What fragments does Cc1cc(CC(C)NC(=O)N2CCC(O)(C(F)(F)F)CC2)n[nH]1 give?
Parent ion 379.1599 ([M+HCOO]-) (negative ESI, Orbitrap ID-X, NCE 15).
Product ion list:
44.998; 0.151 / 164.083; 0.581 "C8H10N3O-" / 263.151; 0.030 "C13H19N4O2-" / 333.154; 1.000 "C14H20F3N4O2-"
